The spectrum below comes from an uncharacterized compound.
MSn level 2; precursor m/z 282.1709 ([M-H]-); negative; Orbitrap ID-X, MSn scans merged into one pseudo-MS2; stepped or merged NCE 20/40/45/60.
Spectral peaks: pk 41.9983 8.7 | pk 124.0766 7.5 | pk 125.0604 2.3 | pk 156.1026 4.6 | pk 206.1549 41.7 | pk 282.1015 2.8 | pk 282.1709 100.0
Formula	C15H25NO4
Smiles	COC1(C(=O)NC2CCC(C(=O)O)CC2)CCCCC1
